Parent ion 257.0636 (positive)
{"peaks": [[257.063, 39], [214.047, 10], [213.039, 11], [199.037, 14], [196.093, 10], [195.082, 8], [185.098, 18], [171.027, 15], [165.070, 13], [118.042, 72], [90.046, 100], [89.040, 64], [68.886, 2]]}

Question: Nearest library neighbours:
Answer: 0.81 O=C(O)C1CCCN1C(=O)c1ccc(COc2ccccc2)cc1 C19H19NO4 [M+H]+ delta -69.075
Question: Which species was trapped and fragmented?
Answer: [M+H-NH3]+
Question: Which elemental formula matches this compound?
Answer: C15H15NO2S
Question: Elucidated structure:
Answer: COc1ccc(SCc2cccc(C(N)=O)c2)cc1
Question: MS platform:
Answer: Bruker timsTOF Pro 2
Question: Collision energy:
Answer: 20/40/60 eV combined
